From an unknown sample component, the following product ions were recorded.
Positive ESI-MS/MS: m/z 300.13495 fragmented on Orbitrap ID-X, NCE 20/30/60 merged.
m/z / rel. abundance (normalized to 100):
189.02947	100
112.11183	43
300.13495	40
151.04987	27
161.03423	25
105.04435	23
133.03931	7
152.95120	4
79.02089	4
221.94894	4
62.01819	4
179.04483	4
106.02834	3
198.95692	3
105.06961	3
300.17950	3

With [M+H-H2O]+ as the ion type, we get M = 300.13495 + 17.0033 = 317.1382.
For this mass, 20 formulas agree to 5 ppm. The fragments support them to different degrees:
C9H19N9O2S 0.0 ppm, 74%
C8H21ClFN7O3 +1.2 ppm, 58%
C13H20FN3O5 -1.5 ppm, 43%
C16H19N3O4 +2.2 ppm, 92%
C12H26F2NO2PS -2.4 ppm, 61%
Fragment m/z 161.03423 (C8H5N2O2+) is derivable from C16H19N3O4 only; C9H19N9O2S lacks the atoms for it.
We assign C16H19N3O4, which fits the MS/MS peaks best (+2.2 ppm; RDBE = 9).
Identify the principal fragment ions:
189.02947 C9H5N2O3+, loss of C7H13N
161.03423 C8H5N2O2+, loss of C8H13NO
133.03931 C7H5N2O+, loss of C9H13NO2
112.11183 C7H14N+, loss of C9H4N2O3
Fragmentation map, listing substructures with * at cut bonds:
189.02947 *C(=O)c1ccc2[nH]c(=O)c(=O)[nH]c2c1
161.03423 *c1ccc2[nH]c(=O)c(=O)[nH]c2c1
112.11183 *N1CCCC1C(*)(C)C
The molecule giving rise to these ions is CC(C)(O)C1CCCN1C(=O)c1ccc2[nH]c(=O)c(=O)[nH]c2c1 (C16H19N3O4).
